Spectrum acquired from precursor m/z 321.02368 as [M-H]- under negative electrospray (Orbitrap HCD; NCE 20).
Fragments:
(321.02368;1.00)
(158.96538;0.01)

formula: C12H16Cl2N2O2S
smiles: O=S(=O)(Nc1cc(Cl)cc(Cl)c1)N1CCCCCC1
